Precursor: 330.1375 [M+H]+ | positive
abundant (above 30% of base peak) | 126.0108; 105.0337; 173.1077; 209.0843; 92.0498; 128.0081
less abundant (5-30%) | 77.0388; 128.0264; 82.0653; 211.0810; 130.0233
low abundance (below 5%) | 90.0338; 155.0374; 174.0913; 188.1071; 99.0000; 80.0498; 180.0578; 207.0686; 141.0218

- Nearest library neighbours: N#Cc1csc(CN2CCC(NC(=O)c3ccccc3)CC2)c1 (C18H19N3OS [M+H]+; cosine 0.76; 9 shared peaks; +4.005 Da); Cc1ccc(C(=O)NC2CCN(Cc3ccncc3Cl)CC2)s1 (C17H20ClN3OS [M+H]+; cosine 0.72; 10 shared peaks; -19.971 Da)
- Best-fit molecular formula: C18H20ClN3O
- Major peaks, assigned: 209.0843 C11H14ClN2+, 173.1077 C11H13N2+, 128.0264 C6H7ClN+, 126.0108 C6H5ClN+, 105.0337 C7H5O+, 92.0498 C6H6N+, 82.0653 C5H8N+, 77.0388 C6H5+
- Signature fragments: 105.0337 = benzoyl; 77.0388 = phenyl
- Proposed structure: O=C(NC1CCN(Cc2cnccc2Cl)CC1)c1ccccc1
- Instrument: Bruker timsTOF Pro 2
- Collision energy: 40 eV
- CCS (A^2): 176.8
